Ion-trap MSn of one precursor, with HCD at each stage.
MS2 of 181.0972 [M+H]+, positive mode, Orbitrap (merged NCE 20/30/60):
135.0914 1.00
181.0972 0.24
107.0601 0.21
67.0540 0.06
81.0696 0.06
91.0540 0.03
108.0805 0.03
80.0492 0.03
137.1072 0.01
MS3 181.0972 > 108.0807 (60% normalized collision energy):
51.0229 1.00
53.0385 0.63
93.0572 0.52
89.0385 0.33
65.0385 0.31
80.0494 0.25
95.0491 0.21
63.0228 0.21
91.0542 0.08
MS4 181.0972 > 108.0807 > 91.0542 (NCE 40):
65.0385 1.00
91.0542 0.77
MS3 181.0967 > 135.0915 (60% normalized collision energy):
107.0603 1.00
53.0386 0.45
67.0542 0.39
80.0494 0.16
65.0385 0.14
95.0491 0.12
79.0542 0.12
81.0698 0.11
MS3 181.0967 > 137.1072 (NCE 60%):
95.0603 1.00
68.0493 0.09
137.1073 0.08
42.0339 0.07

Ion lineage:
C9H13N2O2+ -(CH2O2)-> C8H11N2+
C9H13N2O2+ -(CO2)-> C8H13N2+
1. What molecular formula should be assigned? C9H12N2O2
2. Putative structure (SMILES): O=C(O)Cc1n[nH]c2c1CCCC2
